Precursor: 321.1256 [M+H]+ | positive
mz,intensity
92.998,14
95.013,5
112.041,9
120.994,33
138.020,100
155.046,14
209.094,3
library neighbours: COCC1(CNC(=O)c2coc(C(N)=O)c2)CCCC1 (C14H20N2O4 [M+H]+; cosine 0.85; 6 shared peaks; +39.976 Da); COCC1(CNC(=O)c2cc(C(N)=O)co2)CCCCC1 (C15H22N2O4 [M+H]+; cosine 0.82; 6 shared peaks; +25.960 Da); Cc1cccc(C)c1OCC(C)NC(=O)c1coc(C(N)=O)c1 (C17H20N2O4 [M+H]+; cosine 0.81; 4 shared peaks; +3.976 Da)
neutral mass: 320.1172
formula: C16H17FN2O4
smiles: CCC(CNC(=O)c1coc(C(N)=O)c1)Oc1cccc(F)c1
instrument: Bruker timsTOF Pro 2
collision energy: 40 eV
ccs: 247.8
